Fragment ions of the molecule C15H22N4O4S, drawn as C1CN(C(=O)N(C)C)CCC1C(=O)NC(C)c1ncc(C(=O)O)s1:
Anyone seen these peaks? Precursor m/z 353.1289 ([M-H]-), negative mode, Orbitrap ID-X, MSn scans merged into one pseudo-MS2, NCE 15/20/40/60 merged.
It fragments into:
[
> 41.998 = 2 <CNO->
> 50.004 = 15 <C3N->
> 56.980 = 82
> 83.991 = 34 <C3H2NS->
> 251.151 = 5
> 309.139 = 100 <C14H21N4O2S->
> 353.129 = 6 <C15H21N4O4S->
]
